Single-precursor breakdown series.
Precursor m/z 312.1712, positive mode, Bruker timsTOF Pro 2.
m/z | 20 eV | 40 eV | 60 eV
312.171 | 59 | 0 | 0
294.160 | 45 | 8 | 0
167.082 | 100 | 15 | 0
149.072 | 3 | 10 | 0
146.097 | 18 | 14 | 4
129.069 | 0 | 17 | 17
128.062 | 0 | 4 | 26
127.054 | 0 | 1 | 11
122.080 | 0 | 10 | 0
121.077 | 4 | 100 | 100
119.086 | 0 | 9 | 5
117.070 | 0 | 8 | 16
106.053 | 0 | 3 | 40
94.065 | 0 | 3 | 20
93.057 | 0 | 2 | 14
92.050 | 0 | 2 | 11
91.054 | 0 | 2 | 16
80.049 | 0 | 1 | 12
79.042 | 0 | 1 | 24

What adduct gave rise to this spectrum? [M+H]+. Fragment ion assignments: 294.160 C18H20N3O+; 149.072 C8H9N2O+; 146.097 C10H12N+; 129.069 C10H9+; 128.062 C10H8+; 127.054 C10H7+; 121.077 C7H9N2+; 117.070 C9H9+. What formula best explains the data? C18H21N3O2. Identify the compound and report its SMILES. CN(C)c1ccnc(C(=O)N2CCc3ccccc3C2CO)c1.
